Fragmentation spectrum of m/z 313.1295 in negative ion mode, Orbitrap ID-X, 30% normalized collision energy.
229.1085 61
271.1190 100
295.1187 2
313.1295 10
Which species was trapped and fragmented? [M-H]-
Neutral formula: C16H18N4O3
The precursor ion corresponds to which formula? C16H17N4O3-
Inferred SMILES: CC(=O)Nc1ccc(Oc2ccc(NC(C)=O)c(N)c2)cc1N
